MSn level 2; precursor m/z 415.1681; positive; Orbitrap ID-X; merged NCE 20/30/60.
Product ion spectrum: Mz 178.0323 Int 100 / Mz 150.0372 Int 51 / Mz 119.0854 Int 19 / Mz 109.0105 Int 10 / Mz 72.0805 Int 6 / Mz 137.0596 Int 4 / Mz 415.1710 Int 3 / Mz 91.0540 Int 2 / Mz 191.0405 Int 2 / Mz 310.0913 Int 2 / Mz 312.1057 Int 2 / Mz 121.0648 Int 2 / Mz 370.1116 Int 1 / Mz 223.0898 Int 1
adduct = [M+H]+
formula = C22H26N2O4S
smiles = COc1ccc(C2Sc3ccccc3N(CCN(C)C)C(=O)C2OC(C)=O)cc1
name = diltiazem
